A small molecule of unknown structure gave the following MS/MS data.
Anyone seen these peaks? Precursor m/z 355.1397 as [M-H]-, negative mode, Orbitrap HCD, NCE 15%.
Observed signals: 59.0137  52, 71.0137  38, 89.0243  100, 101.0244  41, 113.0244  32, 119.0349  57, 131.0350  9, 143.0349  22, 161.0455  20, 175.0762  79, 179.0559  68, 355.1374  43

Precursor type [M-H]-; M(neutral) = 355.1397 + 1.0073 = 356.1470 Da.
Entry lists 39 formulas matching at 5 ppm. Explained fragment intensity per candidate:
C17H24O8 -0.4 ppm, 100%
C14H25FO9 -3.6 ppm, 85%
C10H21FN6O7 +3.9 ppm, 100%
Candidate C17H24O8 preferred (-0.4 ppm, RDBE 6); candidates such as C10H21FN6O7 achieve the same coverage only with more heteroatom kinds.
Given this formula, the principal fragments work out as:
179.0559 C6H11O6-, loss of C11H12O2
175.0762 C11H11O2-, loss of a hexose (C6H12O6)
119.0349 C4H7O4-, loss of C13H16O4
101.0244 C4H5O3-, loss of C13H18O5
89.0243 C3H5O3-, loss of C14H18O5
71.0137 C3H3O2-, loss of C14H20O6
59.0137 C2H3O2-, loss of C15H20O6; acetate or sugar cross-ring ion
Observed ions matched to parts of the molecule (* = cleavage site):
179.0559 *OC1OC(CO)C(O)C(O)C1O
175.0762 *C(CCc1ccccc1)CC(=O)O
119.0349 *OC(CO)C(O)C(*)O
101.0244 *CC(CC(=O)O)O*
Match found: C17H24O8 / O=C(O)CC(CCc1ccccc1)OC1OC(CO)C(O)C(O)C1O
Identify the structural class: Fatty Acyls / Fatty acyl glycosides
